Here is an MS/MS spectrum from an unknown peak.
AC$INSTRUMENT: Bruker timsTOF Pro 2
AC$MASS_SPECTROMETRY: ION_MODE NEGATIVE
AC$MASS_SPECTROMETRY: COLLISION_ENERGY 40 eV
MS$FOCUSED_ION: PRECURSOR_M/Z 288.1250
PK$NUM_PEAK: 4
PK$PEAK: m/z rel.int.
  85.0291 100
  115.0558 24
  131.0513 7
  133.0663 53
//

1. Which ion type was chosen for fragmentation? [M-H]-
2. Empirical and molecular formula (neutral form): C16H19NO4
3. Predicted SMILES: Cc1ccccc1C1CN(C(=O)C2(C(=O)O)CC2)CCO1
